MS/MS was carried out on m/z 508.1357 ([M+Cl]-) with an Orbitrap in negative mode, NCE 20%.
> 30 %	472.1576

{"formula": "C28H27NO4S", "fragments": "472.1576 C28H26NO4S-", "name": "raloxifene", "smiles": "O=C(c1ccc(OCCN2CCCCC2)cc1)c1c(-c2ccc(O)cc2)sc2cc(O)ccc12"}
